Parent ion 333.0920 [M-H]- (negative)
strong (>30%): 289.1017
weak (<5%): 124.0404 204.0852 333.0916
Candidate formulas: C16H18N2O4S (+1.6 ppm), C18H20Cl2N2 (-3.2 ppm), C14H21ClFN2O2P (-6.1 ppm), C11H24FO6PS (-6.7 ppm), C11H16F2N6O2S (-9.2 ppm); 87 CHNOPSFCl formulas within 10 ppm
Formula: C16H18N2O4S
Which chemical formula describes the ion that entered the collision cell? C16H17N2O4S-
Determine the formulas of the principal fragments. 289.1017 C15H17N2O2S-, 124.0404 C6H6NO2-
Characteristic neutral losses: CO2 (carbon dioxide) to 289.1017
How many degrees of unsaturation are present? 9
Propose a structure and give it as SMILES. CCc1nc2c(s1)C(N(C)C(=O)c1cc(C(=O)O)co1)CCC2
Instrument: Bruker timsTOF Pro 2
Energy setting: 20 eV
Collision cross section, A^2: 193.6
